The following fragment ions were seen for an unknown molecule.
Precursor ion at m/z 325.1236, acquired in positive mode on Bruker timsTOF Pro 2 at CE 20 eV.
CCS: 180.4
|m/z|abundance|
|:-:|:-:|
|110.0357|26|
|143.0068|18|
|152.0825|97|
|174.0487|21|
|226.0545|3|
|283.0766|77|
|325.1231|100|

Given [M+H]+, one obtains M = 325.1236 - 1.0073 = 324.1163 Da.
Exam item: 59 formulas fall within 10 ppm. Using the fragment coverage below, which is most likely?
C10H15F3N6O3 +1.7 ppm, 100%
C15H18ClFN4O +3.1 ppm, 100%
C13H14F2N6O2 +5.2 ppm, 100%
C12H16N6O5 -5.8 ppm, 100%
C15H20N2O4S +6.0 ppm, 100%
Candidates C15H18ClFN4O and C12H16N6O5 explain the spectrum equally; C15H18ClFN4O is correct (+3.1 ppm, RDBE 8).
Going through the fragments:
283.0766 C12H13ClFN4O+, loss of propene (C3H6)
174.0487 C8H10ClFN+, loss of C7H9N3O
152.0825 C7H10N3O+, loss of C8H9ClFN
143.0068 C7H5ClF+, loss of C8H14N4O
110.0357 C4H4N3O+, loss of C11H15ClFN
Which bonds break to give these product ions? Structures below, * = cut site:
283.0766 *n1cc(NC(=O)N(C)Cc2ccc(Cl)c(F)c2)cn1
174.0487 *N(C)Cc1ccc(Cl)c(F)c1
152.0825 *C(=O)Nc1cnn(C(C)C)c1
143.0068 *Cc1ccc(Cl)c(F)c1
Structure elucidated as CC(C)n1cc(NC(=O)N(C)Cc2ccc(Cl)c(F)c2)cn1; its formula is C15H18ClFN4O.
